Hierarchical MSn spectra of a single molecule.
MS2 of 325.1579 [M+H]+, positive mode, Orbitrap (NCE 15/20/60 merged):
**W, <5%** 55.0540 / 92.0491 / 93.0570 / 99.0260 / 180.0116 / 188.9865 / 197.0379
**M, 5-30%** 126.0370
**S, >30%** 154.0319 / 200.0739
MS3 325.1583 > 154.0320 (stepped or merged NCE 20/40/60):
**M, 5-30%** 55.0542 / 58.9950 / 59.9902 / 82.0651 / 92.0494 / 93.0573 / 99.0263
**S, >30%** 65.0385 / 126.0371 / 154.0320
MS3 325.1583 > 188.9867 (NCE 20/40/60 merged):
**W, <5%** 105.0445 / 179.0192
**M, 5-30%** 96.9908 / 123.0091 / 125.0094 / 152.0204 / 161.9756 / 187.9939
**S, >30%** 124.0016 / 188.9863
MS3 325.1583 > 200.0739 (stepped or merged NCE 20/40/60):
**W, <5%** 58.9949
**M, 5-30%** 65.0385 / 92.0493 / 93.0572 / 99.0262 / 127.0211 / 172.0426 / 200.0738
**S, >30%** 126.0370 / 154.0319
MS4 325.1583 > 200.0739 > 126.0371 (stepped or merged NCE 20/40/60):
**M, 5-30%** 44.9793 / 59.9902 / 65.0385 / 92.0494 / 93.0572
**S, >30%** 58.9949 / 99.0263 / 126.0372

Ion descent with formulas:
C16H25N2O3S+ -(C9H17NO2)-> C7H8NOS+
C16H25N2O3S+ -(C7H22NO)-> C9H3NO2S+
C16H25N2O3S+ -(C7H11NO)-> C9H14NO2S+ -(C3H6O2)-> C6H8NS+
{"formula": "C16H24N2O3S", "smiles": "CCOC(=O)c1c(NC(=O)NC2CCCCC2)sc(C)c1C"}
